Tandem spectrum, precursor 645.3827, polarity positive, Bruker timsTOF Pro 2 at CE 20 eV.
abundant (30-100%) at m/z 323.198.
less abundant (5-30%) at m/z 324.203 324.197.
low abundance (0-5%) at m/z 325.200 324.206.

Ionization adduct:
[2M+H]+
What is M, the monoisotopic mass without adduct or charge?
322.1893
Based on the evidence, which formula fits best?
C17H26N2O4
Top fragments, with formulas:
323.198 C17H27N2O4+
DBE:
6
